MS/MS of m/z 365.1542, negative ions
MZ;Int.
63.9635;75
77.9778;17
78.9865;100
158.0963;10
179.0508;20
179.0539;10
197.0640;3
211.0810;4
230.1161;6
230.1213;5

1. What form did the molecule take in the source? [M-H]-
2. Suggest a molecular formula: C18H26N2O4S
3. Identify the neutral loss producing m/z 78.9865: C17H22N2O2
4. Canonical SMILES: Cc1cc(C)c(C)c(S(=O)(=O)CC(=O)NCC(=O)N2CCCC2)c1C
5. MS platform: Bruker timsTOF Pro 2
6. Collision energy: 60 eV
7. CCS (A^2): 182.5
